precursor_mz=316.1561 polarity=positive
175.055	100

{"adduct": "[M+H]+", "formula": "C16H18FN5O", "smiles": "CCCCn1nnnc1NCc1ccc(-c2ccc(F)cc2)o1", "instrument": "Orbitrap ID-X", "collision_energy": "NCE 15"}
